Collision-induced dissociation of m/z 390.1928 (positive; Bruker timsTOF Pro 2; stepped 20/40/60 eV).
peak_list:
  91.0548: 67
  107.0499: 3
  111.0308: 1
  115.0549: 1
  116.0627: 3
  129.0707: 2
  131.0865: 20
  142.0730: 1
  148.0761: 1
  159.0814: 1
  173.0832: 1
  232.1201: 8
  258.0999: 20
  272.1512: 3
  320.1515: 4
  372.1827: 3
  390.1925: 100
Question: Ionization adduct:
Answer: [M+H]+
Question: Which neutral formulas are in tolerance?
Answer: C22H23N5O2 (+0.9 ppm), C17H24ClN9 (+3.1 ppm), C13H30F2N5O2PS (+7.5 ppm), C10H29FN9O2PS (-8.1 ppm); 75 CHNOPSFCl formulas within 10 ppm
Question: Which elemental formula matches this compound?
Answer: C22H23N5O2
Question: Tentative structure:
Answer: O=C(Cn1cnc(NC(=O)C(c2ccccc2)C2CC2)n1)NCc1ccccc1
